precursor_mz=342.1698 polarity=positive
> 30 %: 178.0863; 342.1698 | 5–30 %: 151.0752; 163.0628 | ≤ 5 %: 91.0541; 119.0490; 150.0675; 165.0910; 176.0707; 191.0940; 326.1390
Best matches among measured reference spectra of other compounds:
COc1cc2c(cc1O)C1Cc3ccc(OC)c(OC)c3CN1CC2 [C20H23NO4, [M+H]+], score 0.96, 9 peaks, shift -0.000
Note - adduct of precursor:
[M+H]+
Formula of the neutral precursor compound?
C20H23NO4
Q: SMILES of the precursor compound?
COc1cc2c(cc1O)CCN1Cc3c(ccc(OC)c3OC)CC21
Known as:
(+)-Corypalmine
Occurrence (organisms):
Annona leptopetala, Guatteria friesiana, Corydalis turtschaninovii, Corydalis nobilis, among others
Instrument:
Orbitrap ID-X
Energy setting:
NCE 20/45/60 merged
